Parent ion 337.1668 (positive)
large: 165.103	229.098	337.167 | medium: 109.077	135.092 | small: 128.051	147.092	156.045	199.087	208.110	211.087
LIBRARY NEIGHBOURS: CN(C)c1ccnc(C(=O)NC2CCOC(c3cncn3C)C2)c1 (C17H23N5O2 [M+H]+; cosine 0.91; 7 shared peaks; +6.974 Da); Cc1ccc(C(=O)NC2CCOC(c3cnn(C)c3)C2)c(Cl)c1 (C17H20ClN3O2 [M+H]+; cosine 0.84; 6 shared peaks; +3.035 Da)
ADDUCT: [M+H]+
CANDIDATE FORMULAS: C16H21FN4O3 (-0.7 ppm), C19H20N4O2 (+2.7 ppm), C15H25FO7 (+3.2 ppm), C16H24N4O2S (-7.4 ppm), C16H30ClO3P (-7.7 ppm); 43 CHNOPSFCl formulas within 10 ppm
FORMULA: C19H20N4O2
RDBE: 12
SMILES: n1(C)cncc1C1CC(NC(=O)c2nccc3ccccc23)CCO1
INSTRUMENT: Bruker timsTOF Pro 2
COLLISION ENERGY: 20 eV
CCS: 188.2
